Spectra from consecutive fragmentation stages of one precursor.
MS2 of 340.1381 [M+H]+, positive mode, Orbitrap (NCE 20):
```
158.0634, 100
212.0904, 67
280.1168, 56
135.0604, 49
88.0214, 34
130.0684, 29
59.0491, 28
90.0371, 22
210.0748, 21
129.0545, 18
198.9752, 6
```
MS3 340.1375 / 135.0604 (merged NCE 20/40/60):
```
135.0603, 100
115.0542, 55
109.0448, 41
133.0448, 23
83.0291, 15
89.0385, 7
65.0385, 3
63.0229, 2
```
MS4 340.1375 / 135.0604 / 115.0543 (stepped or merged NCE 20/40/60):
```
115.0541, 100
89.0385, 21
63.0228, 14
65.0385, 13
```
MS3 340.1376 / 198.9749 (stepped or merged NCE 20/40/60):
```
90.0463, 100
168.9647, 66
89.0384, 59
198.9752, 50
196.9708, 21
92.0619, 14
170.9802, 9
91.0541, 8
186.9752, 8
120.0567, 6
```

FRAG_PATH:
C17H23FNO3S+, minus C8H15NO3S gives C9H8F+, minus FH gives C9H7+
- Best-fit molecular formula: C17H22FNO3S
- Canonical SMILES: CC(=O)OC(C)(C)C(=O)N1CCSC(c2ccccc2F)CC1
